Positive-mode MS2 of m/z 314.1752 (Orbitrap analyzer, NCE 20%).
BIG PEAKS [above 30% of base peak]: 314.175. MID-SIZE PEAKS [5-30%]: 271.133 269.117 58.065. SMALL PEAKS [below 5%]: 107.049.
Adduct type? [M]+
So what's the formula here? C19H24NO3+
Which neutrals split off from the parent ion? C2H7N (dimethylamine or ethylamine) to 269.117
Which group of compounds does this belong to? Organoheterocyclic compounds / Isoquinolines and derivatives
Deduced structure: COc1cc2c(cc1O)C(Cc1ccc(O)cc1)[N+](C)(C)CC2
Known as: Magnocurarine
